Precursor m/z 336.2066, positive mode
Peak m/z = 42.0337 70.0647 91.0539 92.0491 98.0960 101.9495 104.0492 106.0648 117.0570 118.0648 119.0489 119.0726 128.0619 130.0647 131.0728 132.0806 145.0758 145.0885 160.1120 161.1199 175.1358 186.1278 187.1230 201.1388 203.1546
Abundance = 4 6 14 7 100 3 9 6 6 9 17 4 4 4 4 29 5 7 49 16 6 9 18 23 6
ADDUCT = [M+H]+
FORMULA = C21H25N3O
FRAGMENTS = 201.1388 C13H17N2+, 160.1120 C11H14N+, 132.0806 C9H10N+
SMILES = CC(=NNC(=O)c1ccccc1C)c1ccc(N2CCCCC2)cc1
INSTRUMENT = Orbitrap ID-X
COLLISION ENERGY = 60% (normalized)
